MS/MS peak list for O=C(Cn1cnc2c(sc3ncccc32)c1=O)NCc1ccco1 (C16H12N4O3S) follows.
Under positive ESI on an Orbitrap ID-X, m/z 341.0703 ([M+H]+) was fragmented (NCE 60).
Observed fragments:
53.0385 11
81.0334 55
149.0168 3
161.0168 22
177.0119 2
186.0121 17
188.0277 66
189.0117 6
204.0227 100
216.0228 21
217.0307 13
244.0177 9
261.0440 6
